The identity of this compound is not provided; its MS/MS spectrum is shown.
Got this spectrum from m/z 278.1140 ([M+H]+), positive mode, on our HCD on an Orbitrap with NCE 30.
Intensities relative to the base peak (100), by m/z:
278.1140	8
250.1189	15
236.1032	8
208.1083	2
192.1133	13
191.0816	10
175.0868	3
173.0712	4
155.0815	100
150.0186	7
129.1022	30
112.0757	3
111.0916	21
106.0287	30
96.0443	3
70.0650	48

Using [M+H]+, the arithmetic 278.1140 - 1.0073 gives 277.1067 Da for M.
My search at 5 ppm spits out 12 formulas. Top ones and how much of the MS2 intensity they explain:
C13H15N3O4 +1.7 ppm, 100%
C10H16FN3O5 -2.4 ppm, 69%
C11H17F2N3OS +2.5 ppm, 60%
C8H16ClN7O2 +4.8 ppm, 83%
Of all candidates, C13H15N3O4 explains the product ions best (+1.7 ppm, RDBE 8).
Which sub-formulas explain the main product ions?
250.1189 C12H16N3O3+, loss of carbon monoxide (CO)
192.1133 C10H14N3O+, loss of C3H2O3
155.0815 C7H11N2O2+, loss of C6H5NO2
129.1022 C6H13N2O+, loss of C7H3NO3
111.0916 C6H11N2+, loss of C7H5NO4
106.0287 C6H4NO+, loss of C7H12N2O3
70.0650 C4H8N+, loss of C9H8N2O4; pyrrolinium (proline/pyrrolidine immonium)
Output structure CC(=O)NC1CCN(C(=O)c2ccc(C(=O)O)nc2)C1, formula C13H15N3O4.
